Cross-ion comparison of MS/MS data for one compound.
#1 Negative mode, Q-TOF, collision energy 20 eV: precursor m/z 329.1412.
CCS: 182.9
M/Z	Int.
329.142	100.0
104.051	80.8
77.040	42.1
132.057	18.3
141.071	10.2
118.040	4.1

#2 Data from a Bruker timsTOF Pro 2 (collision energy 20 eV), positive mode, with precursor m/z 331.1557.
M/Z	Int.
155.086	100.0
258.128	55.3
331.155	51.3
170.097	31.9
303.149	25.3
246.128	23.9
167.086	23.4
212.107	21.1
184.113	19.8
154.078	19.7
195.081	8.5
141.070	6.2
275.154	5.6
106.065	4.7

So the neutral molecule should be 330.1485 from 329.1412 as [M-H]-, 330.1484 from 331.1557 as [M+H]+.
1. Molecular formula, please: C20H18N4O
2. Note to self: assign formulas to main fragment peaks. from the [M+H]+ precursor, 212.107 C14H14NO+, 184.113 C13H14N+, 170.097 C12H12N+, 155.086 C12H11+, 154.078 C12H10+
3. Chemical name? 2-(1H-1,2,3-benzotriazol-1-yl)-N-[2-(naphthalen-1-yl)ethyl]acetamide
4. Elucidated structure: O=C(Cn1nnc2ccccc21)NCCc1cccc2ccccc12
